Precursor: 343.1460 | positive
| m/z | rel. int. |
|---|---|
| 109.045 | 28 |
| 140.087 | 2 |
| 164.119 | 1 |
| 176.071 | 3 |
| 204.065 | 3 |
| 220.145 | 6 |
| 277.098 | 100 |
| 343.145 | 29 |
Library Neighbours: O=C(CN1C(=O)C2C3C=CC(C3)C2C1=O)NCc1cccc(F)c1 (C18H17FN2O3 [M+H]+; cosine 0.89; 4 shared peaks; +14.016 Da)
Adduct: [M+H]+
Formula: C19H19FN2O3
Precursor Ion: C19H20FN2O3+
Smiles: CN(Cc1cccc(F)c1)C(=O)CN1C(=O)C2C3C=CC(C3)C2C1=O
Instrument: Bruker timsTOF Pro 2
Collision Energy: 20 eV
Ccs: 176.5
